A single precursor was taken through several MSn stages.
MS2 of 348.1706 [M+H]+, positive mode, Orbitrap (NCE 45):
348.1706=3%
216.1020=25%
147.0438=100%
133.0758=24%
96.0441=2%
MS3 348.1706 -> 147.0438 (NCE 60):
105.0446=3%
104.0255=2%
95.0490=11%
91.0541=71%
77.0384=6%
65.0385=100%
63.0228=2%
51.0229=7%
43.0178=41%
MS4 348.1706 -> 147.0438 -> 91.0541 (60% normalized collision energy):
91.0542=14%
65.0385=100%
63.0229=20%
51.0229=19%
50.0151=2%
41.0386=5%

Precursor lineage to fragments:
C21H22N3O2+ -(C12H15N3)-> C9H7O2+ -(C2O2)-> C7H7+
1. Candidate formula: C21H21N3O2
2. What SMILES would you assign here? CC(=O)c1ccc(C(=O)N2CCC(n3c(C)nc4ccccc43)C2)cc1
